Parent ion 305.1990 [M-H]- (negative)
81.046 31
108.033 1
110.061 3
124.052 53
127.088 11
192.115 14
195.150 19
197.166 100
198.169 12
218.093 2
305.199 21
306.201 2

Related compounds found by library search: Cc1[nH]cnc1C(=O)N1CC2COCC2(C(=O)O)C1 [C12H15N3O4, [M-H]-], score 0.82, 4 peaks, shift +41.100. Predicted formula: C16H26N4O2. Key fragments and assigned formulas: 197.166 C11H21N2O-, 124.052 C5H6N3O-, 81.046 C4H5N2-. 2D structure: C(=O)(NC(C)C(C)C)C1CCN(C(=O)c2c[nH]c(C)n2)CC1. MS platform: Bruker timsTOF Pro 2. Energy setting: 40 eV. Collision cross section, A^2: 171.0.
